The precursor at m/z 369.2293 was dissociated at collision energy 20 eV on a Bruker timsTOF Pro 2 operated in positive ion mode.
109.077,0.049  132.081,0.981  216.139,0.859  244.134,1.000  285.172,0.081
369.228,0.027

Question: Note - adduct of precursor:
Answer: [M+H]+
Question: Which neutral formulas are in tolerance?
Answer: C18H37FO2S2 (+0.3 ppm), C21H28N4O2 (+2.2 ppm), C21H36OS2 (+3.4 ppm); 41 CHNOPSFCl formulas within 10 ppm
Question: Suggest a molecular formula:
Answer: C21H28N4O2
Question: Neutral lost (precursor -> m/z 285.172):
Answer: C5H8O
Question: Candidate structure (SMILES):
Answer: Cc1cc(CNC(=O)C2Cc3ccccc3CN2C(=O)CC(C)C)n(C)n1
